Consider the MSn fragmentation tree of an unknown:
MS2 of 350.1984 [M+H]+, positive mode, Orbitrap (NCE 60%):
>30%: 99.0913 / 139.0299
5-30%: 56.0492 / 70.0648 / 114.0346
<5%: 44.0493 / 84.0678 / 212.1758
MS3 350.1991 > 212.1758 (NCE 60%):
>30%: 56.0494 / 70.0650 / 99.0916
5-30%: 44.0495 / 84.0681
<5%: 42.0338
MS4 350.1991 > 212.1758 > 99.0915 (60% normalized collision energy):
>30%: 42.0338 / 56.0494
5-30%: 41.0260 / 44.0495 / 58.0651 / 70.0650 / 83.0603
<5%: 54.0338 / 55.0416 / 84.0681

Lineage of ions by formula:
C17H25FN5O2+ -(C6H3FN2O)-> C11H22N3O+ -(C6H11NO)-> C5H11N2+
Formula	C17H24FN5O2
Smiles	O=C(CN1CCN(C(=O)Nc2ccc(F)cn2)CC1)N1CCCCC1
